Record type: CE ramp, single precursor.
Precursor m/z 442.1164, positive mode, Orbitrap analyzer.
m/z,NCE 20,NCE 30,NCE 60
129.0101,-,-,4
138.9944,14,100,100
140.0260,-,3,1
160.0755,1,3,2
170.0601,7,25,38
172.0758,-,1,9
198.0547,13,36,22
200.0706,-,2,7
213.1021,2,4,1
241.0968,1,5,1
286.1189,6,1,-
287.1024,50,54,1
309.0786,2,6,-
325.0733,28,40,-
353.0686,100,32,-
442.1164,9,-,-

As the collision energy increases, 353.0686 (C19H14ClN2O3+) gives way to 138.9944 (C7H4ClO+) as the dominant ion.
Adduct	[M+H]+
Fragments	353.0686 C19H14ClN2O3+; 325.0733 C18H14ClN2O2+; 287.1024 C15H15N2O4+; 198.0547 C12H8NO2+; 170.0601 C11H8NO+; 138.9944 C7H4ClO+
Formula	C22H20ClN3O5
Smiles	CC(NC(=O)C(Cc1cc(=O)[nH]c2ccccc12)NC(=O)c1ccc(Cl)cc1)C(=O)O
